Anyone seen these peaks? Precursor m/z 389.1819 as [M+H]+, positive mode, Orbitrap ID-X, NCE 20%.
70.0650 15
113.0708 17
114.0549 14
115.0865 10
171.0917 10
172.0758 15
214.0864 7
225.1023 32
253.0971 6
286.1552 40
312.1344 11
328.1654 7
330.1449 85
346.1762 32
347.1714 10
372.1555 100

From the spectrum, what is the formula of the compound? C19H24N4O5
Which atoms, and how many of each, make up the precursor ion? C19H25N4O5+
Annotate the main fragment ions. 372.1555 C19H22N3O5+; 346.1762 C18H24N3O4+; 330.1449 C17H20N3O4+; 286.1552 C16H20N3O2+; 225.1023 C14H13N2O+
Total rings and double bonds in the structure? 10
Moieties: carboxylic acid; amide; ketone; urea; benzene ring; indole
Candidate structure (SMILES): CC(=O)c1cn(CCC(=O)NC(CCCNC(N)=O)C(=O)O)c2ccccc12
